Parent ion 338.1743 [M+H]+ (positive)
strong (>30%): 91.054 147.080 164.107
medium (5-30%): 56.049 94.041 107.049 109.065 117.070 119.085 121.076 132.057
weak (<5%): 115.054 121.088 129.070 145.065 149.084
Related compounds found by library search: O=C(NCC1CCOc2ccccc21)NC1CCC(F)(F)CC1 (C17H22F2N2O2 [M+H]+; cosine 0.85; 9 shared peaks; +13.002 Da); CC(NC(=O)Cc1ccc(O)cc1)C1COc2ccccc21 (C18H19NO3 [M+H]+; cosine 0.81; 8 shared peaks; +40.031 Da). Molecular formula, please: C21H23NO3. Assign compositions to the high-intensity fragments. 164.107 C10H14NO+, 147.080 C10H11O+, 132.057 C9H8O+, 119.085 C9H11+, 109.065 C7H9O+, 107.049 C7H7O+, 91.054 C7H7+, 56.049 C3H6N+. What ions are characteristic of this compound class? 91.054 = benzyl/tropylium. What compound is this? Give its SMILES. COc1cccc(C2(NC(=O)C3CCCc4c(O)cccc43)CC2)c1. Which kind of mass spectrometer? Orbitrap ID-X. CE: NCE 60.
